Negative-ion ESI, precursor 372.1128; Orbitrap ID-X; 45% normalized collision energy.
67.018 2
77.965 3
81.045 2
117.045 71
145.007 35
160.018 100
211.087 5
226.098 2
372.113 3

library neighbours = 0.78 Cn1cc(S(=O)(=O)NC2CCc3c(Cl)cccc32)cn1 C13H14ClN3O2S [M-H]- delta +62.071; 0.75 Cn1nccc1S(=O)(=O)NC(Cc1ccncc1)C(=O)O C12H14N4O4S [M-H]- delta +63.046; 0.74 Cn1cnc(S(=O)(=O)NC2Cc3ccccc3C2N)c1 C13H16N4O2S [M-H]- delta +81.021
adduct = [M-H]-
neutral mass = 373.1209
formula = C17H19N5O3S
fragments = 160.018 C4H6N3O2S-; 145.007 C4H5N2O2S-; 117.045 C7H5N2-
smiles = Cn1cnc(S(=O)(=O)N2CCC(C(=O)Nc3cccc(C#N)c3)CC2)c1
